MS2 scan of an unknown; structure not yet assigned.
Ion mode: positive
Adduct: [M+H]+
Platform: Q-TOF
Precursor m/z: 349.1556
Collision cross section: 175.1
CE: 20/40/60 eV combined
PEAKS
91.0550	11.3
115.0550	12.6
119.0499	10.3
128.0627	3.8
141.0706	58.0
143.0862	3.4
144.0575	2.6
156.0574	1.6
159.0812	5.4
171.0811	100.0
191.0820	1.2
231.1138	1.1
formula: C21H20N2O3
groups: methoxy; urea; benzene ring
smiles: COc1ccc2ccccc2c1CNC(=O)NC1COc2ccccc21
